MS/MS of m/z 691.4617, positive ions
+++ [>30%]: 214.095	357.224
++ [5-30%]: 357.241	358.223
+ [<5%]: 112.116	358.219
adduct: [2M+Na]+
neutral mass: 334.2369
formula: C18H30N4O2
fragments: 214.095 C10H13N3NaO+
smiles: CC(C)CC1COCCN1C(=O)NCCc1cn2c(n1)CCCC2
instrument: Bruker timsTOF Pro 2
collision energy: 60 eV
ccs: 266.1
